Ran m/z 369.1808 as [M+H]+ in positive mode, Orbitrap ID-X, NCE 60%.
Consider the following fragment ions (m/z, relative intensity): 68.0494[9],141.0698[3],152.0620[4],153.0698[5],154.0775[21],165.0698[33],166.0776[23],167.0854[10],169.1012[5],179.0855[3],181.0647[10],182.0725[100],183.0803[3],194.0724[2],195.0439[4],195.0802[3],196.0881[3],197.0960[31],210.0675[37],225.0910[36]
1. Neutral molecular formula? C21H24N2O4
2. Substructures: amide; alcohol; methoxy; benzene ring; pyrrolidine
3. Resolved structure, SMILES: COc1ccc(-c2ccccc2C)c(C(=O)N2CC(O)C(CC(N)=O)C2)c1
